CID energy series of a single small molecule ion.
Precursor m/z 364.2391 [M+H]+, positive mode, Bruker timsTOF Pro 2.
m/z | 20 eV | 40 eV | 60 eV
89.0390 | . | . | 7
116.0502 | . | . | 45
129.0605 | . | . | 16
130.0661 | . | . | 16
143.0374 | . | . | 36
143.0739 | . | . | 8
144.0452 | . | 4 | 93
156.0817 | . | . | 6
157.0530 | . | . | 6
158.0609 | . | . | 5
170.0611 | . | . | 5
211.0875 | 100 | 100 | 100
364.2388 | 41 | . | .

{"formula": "C23H29N3O", "smiles": "N#CCCCn1cc(C(=O)N(CC2CCCCC2)C2CC2)c2ccccc21"}
